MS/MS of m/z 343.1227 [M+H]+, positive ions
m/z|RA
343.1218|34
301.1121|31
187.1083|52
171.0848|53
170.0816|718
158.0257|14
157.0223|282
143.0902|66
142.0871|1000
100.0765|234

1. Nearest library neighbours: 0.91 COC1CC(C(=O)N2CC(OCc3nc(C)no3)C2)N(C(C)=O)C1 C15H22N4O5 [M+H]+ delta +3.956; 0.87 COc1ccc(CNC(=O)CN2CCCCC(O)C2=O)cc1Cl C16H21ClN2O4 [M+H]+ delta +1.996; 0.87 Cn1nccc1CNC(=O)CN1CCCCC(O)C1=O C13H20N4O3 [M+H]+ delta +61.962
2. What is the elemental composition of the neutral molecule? C16H20ClFN2O3
3. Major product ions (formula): 170.0816 C8H12NO3+; 157.0223 C8H7ClF+; 142.0871 C7H12NO2+
4. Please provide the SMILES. c1cc(C(C)NC(=O)C2CC(OC)CN2C(C)=O)c(Cl)cc1F
5. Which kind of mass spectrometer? Bruker timsTOF Pro 2
6. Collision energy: 20 eV
7. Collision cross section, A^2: 176.9
